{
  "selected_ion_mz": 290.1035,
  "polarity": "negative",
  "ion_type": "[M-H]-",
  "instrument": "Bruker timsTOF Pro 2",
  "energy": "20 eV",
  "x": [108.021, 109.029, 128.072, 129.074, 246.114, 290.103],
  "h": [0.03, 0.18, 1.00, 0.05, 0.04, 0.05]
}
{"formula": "C15H17NO5", "smiles": "O=C(O)C1CCCCN1C(=O)C1COc2ccccc2O1"}
